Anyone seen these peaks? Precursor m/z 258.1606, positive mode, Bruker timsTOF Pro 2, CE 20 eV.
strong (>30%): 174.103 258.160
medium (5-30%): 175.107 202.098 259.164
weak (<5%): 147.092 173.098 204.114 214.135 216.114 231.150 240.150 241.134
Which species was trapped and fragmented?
[M+H]+
Neutral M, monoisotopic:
257.1528
Best-fit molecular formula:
C15H19N3O
Top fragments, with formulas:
231.150 C14H19N2O+; 214.135 C13H16N3+; 202.098 C11H12N3O+; 174.103 C10H12N3+
Predicted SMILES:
O1CCN(c2nc(C)cc(C)c2C#N)CC1C1CC1
